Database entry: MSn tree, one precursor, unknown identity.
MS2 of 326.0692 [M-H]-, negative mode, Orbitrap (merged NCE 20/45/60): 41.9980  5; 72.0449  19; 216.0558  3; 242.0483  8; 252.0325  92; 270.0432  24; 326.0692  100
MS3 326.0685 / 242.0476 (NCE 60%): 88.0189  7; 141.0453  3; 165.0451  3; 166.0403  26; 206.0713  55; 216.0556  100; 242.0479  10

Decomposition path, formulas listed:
C17H13ClN3O2-, minus C4H4O2 gives C13H9ClN3-
1. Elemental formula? C17H14ClN3O2
2. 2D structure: CCC(=O)Nc1ccccc1-c1nc2cc(Cl)ccc2[nH]c1=O
